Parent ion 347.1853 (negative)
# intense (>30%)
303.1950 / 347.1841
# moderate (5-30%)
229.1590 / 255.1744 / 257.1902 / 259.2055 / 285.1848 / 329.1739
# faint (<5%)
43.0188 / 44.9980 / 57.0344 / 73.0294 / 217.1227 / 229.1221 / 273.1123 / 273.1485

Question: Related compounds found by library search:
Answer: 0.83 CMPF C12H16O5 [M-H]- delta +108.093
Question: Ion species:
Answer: [M-H]-
Question: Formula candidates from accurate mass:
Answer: C14H29N4O4P (-0.2 ppm), C11H27F3N6OS (+1.9 ppm), C20H28O5 (-3.2 ppm), C16H24N6O3 (+4.6 ppm); 15 CHNOPSFCl formulas within 5 ppm
Question: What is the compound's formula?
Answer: C20H28O5
Question: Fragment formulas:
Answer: 329.1739 C20H25O4-, 303.1950 C19H27O3-, 285.1848 C19H25O2-, 273.1485 C17H21O3-, 259.2055 C18H27O-, 257.1902 C18H25O-, 255.1744 C18H23O-, 229.1590 C16H21O-
Question: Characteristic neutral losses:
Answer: H2O (water) to 329.1739; CO2 (carbon dioxide) to 303.1950
Question: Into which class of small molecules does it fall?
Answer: Lipids and lipid-like molecules > Prenol lipids > Diterpenoids
Question: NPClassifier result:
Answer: Terpenoids > Diterpenoids
Question: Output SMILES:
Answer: CC1(C(=O)O)C(O)CCC2(C)C3CCC4CC3(CC4=C)C(C(=O)O)C21
Question: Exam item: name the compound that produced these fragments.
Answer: Gibberellin A14
Question: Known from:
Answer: Gibberella fujikuroi, Fusarium fujikuroi
Question: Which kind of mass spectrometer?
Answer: Orbitrap ID-X
Question: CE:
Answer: NCE 45
